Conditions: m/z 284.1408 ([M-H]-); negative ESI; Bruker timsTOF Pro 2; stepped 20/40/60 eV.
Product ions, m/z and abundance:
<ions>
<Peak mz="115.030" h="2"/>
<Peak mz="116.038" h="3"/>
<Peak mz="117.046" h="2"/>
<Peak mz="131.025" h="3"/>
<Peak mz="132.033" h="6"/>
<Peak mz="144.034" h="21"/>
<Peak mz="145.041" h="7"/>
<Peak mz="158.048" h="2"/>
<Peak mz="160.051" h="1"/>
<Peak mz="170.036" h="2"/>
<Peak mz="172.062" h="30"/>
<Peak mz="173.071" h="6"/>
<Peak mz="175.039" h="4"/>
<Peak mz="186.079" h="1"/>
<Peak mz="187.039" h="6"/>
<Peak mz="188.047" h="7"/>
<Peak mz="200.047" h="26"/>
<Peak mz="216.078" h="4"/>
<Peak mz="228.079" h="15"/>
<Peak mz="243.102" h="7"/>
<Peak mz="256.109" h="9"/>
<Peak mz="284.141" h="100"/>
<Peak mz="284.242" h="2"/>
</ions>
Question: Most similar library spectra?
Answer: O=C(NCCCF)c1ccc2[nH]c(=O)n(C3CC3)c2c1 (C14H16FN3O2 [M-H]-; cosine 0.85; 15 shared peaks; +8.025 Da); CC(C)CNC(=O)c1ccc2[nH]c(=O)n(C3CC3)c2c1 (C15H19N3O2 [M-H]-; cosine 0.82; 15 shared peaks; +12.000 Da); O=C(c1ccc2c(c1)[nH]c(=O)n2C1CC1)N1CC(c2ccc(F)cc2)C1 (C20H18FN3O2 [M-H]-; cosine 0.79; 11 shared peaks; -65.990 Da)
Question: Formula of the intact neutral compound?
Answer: C16H19N3O2
Question: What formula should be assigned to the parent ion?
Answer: C16H18N3O2-
Question: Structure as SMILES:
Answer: C(=O)(NCCC(=C)C)c1ccc2[nH]c(=O)n(C3CC3)c2c1
